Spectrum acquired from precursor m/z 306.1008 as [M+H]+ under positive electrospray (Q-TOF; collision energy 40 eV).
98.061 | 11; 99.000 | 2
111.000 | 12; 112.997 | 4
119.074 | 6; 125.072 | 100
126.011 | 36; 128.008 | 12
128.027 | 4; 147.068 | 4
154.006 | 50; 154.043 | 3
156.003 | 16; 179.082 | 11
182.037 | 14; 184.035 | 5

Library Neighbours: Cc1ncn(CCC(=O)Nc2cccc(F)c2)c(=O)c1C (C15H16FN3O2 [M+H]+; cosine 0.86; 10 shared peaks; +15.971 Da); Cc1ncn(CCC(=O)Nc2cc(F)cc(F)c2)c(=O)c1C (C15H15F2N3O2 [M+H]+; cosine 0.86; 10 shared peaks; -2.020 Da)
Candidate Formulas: C8H16ClN9S (-0.9 ppm), C15H16ClN3O2 (+1.4 ppm), C8H21ClN3O5P (+9.1 ppm); 50 CHNOPSFCl formulas within 10 ppm
Formula: C15H16ClN3O2
Fragments: 182.037 C9H9ClNO+, 154.006 C7H5ClNO+, 126.011 C6H5ClN+, 125.072 C6H9N2O+, 111.000 C6H4Cl+
Groups: amide; benzene ring; pyrimidine; aryl chloride
Smiles: Cc1ncn(CCC(=O)Nc2cccc(Cl)c2)c(=O)c1C
